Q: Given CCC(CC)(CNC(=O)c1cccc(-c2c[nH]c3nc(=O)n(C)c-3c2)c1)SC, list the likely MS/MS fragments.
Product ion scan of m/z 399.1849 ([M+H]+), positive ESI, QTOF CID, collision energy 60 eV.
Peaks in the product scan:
# BIG PEAKS, over 30%
224.083 [C13H10N3O+]; 225.091
# MID-SIZE PEAKS, 5 to 30%
252.080; 269.104 [C14H13N4O2+]; 337.168; 351.183
# SMALL PEAKS, up to 5%
196.088 [C12H10N3+]; 209.059; 210.067 [C12H8N3O+]; 251.094 [C14H11N4O+]; 278.130; 281.105 [C15H13N4O2+]; 293.104; 307.120
